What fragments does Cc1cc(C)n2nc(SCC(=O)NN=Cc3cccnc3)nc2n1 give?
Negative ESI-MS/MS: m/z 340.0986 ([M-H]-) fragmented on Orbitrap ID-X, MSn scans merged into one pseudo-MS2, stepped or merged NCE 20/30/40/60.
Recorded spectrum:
66.0097 <539> / 105.0459 <184> (C6H5N2-) / 146.0598 <281> (C7H6N4-) / 147.0676 <1000> (C7H7N4-) / 162.0784 <69> /
179.0393 <185> (C7H7N4S-) / 266.1155 <708> / 340.0977 <72> (C15H14N7OS-)
